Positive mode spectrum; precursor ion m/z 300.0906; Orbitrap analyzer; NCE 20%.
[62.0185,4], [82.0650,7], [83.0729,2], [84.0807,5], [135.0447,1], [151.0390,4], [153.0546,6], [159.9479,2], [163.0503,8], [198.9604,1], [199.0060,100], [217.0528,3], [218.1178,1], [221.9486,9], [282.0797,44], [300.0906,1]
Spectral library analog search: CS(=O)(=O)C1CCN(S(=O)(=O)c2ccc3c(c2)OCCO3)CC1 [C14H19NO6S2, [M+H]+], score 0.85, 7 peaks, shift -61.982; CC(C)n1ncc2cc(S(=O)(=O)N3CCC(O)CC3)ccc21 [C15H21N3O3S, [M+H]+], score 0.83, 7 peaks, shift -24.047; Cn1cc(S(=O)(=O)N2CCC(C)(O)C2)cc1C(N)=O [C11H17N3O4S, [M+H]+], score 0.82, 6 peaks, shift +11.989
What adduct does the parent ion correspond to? [M+H]+
Candidate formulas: C12H15FN3O3P (-0.6 ppm), C13H15ClFN3O2 (-1.2 ppm), C13H17NO5S (+1.9 ppm), C15H19Cl2NO (-3.5 ppm), C7H15F5N3O2P (+3.7 ppm); 18 CHNOPSFCl formulas within 5 ppm
Molecular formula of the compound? C13H17NO5S
Peak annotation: 282.0797 C13H16NO4S+; 199.0060 C8H7O4S+; 84.0807 C5H10N+; 82.0650 C5H8N+
Structure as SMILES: CC1(O)CCN(S(=O)(=O)c2ccc3c(c2)OCCO3)C1
